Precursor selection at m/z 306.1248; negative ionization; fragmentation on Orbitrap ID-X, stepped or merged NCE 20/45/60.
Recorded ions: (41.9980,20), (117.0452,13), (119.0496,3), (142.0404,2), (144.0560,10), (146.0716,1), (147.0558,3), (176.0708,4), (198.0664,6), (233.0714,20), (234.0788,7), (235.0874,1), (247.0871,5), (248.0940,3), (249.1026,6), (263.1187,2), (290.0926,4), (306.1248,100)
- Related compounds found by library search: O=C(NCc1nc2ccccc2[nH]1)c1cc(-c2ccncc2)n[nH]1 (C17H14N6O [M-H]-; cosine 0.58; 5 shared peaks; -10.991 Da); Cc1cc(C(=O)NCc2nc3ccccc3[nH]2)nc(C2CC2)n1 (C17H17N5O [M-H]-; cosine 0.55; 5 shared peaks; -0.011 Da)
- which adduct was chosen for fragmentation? [M-H]-
- Formula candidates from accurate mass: C18H17N3O2 (0.0 ppm), C10H19ClFN7O (-0.9 ppm), C13H18ClN7 (+2.8 ppm); 16 CHNOPSFCl formulas within 5 ppm
- Which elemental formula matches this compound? C18H17N3O2
- Assigned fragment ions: 233.0714 C15H9N2O-; 117.0452 C7H5N2-; 41.9980 CNO-
- What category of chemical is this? Benzodiazepines
- Compound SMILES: COc1ccc(C2Nc3ccccc3NC3=C2C(=O)NC3)cc1
